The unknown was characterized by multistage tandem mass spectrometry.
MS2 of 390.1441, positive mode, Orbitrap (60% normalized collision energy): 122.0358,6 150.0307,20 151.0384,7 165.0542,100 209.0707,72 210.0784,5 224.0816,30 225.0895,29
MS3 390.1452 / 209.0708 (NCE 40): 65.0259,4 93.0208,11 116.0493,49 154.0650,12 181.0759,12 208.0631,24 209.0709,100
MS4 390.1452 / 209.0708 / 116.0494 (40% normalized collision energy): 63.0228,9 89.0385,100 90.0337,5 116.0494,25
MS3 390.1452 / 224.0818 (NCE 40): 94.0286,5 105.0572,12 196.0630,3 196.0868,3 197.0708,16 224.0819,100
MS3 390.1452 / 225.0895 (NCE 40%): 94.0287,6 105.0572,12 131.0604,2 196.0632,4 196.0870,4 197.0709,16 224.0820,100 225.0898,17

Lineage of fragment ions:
C22H20N3O4+, minus C9H11NO3 gives C13H9N2O+, minus C5H3NO gives C8H6N+
C22H20N3O4+, minus C9H10O3 gives C13H10N3O+
C22H20N3O4+, minus C9H9O3 gives C13H11N3O+
ADDUCT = [M+H]+
FORMULA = C22H19N3O4
SMILES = C(NC(=O)c1c(OC)cccc1OC)c1ccc(-c2nc3ncccc3o2)cc1
NAME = 2,6-dimethoxy-N-(4-[1,3]oxazolo[4,5-b]pyridin-2-ylbenzyl)benzamide
